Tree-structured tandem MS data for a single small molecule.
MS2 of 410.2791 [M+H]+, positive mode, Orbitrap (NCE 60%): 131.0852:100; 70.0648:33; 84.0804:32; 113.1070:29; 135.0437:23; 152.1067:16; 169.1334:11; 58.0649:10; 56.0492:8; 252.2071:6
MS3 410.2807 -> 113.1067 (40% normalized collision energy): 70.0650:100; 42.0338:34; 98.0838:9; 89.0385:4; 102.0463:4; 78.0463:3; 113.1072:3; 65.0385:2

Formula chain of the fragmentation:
C25H36N3O2+ -(C19H23NO2)-> C6H13N2+
FORMULA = C25H35N3O2
SMILES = C1CN(CC#CCOC2CCN(C(=O)C3CCCc4ccccc43)CC2)CCN1C
